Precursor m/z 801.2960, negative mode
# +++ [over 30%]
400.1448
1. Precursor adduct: [2M-H]-
2. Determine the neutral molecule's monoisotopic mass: 401.1522
3. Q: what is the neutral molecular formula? C19H23N5O3S
4. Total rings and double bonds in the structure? 11
5. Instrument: Bruker timsTOF Pro 2
6. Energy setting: 20 eV
7. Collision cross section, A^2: 270.9
